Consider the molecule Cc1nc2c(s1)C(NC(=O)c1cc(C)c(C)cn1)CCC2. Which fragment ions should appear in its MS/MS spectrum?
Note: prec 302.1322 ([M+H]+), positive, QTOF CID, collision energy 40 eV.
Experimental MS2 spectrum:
big peaks: 106.066 [C7H8N+]	108.081 [C7H10N+]	111.027 [C6H7S+]	152.053 [C8H10NS+]	195.060 [C9H11N2OS+]. mid-size peaks: 77.039 [C6H5+]	134.061 [C8H8NO+]	302.133 [C16H20N3OS+].
CCS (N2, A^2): 176.0
